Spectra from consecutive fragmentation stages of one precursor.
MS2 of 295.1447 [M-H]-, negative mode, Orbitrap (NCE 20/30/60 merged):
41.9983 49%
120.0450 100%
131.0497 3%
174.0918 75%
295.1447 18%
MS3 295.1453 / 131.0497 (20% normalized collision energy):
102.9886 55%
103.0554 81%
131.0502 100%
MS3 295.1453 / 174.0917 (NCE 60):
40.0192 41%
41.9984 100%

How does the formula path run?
C18H19N2O2-, minus C9H12N2O gives C9H7O-
C18H19N2O2-, minus C7H7NO gives C11H12NO-
1. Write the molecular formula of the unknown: C18H20N2O2
2. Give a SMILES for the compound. CCNC(=O)C(Cc1ccccc1)NC(=O)c1ccccc1
